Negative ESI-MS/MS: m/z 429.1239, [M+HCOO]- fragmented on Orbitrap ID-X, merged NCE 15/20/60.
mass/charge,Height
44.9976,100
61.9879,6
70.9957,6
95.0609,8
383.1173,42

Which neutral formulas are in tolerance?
C19H20N4O3S (+0.2 ppm), C13H26Cl2N6OS (-2.3 ppm), C14H26ClF4O3P (+3.3 ppm), C17H27Cl2FO4 (-3.5 ppm), C21H21ClN2O3 (+4.2 ppm); 66 CHNOPSFCl formulas within 5 ppm
Q: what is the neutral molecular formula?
C19H20N4O3S
Annotate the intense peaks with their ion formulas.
383.1173 C19H19N4O3S-, 95.0609 C5H7N2-, 44.9976 CHO2-
Connectivity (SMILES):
c1(C)cc(C)nn1-c1nc(CCNC(=O)c2ccc(C(=O)OC)cc2)cs1
